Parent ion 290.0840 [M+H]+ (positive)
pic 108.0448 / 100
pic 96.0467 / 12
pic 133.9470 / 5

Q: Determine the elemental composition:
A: C15H15NO3S
Q: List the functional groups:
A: methoxy, aniline nitrogen, sulfonamide, benzene ring
Q: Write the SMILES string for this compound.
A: C=Cc1ccc(S(=O)(=O)Nc2ccccc2OC)cc1
Q: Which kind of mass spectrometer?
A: Bruker timsTOF Pro 2
Q: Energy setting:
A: stepped 20/40/60 eV
Q: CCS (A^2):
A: 236.7
